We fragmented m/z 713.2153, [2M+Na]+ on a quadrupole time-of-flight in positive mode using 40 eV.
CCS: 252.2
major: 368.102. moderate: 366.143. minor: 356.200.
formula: C17H16FN3O4
fragments: 368.102 C17H16FN3NaO4+
rdbe: 11
